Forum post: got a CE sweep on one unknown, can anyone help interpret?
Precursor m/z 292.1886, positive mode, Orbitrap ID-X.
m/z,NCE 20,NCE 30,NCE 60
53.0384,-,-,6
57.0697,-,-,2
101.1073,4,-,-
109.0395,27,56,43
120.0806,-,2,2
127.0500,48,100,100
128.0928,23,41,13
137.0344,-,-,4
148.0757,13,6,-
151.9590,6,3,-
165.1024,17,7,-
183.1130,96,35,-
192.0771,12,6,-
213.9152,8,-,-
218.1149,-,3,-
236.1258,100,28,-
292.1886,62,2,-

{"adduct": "[M+H]+", "fragments": "192.0771 C7H8N6O+, 128.0928 C4H10N5+, 109.0395 C5H5N2O+", "formula": "C13H21N7O", "smiles": "Cc1cc(C(=O)Nc2nc(N(C)C)n[nH]2)nn1C(C)(C)C", "name": "1-tert-butyl-N-[3-(dimethylamino)-1H-1,2,4-triazol-5-yl]-5-methyl-1H-pyrazole-3-carboxamide"}
